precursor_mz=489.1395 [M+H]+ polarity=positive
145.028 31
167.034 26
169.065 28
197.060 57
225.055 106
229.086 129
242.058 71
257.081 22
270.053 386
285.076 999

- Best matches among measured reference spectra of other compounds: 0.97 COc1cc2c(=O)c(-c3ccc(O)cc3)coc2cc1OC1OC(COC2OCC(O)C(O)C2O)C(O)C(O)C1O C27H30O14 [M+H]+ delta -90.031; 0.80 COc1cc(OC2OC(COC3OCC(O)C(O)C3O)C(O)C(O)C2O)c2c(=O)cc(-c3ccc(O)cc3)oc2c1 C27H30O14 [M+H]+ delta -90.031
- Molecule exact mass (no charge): 488.1319
- Identify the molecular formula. C24H24O11
- Fragmentation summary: 285.076 C16H13O5+, 270.053 C15H10O5+, 242.058 C14H10O4+, 225.055 C14H9O3+, 145.028 C9H5O2+
- What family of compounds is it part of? Isoflavonoids / Isoflavonoid O-glycosides
- Predicted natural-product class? Shikimates and Phenylpropanoids; Isoflavonoids
- Moieties: ester, phenol, alcohol, methoxy, glycoside, benzene ring
- Give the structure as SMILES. COc1cc2c(=O)c(-c3ccc(O)cc3)coc2cc1OC1OC(COC(C)=O)C(O)C(O)C1O
- What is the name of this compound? 6''-O-ACETYLGLYCITIN
- Anyone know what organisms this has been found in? Glycine max
- Instrument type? Orbitrap ID-X
- Collision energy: NCE 60%
